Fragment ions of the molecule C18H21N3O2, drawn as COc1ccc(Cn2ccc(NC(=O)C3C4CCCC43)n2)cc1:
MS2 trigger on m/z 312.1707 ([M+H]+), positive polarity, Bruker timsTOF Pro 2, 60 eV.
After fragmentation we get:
high, above 30% of base peak: 121.066
mid, 5-30%: 91.055 77.040 78.047
low, below 5%: 106.042
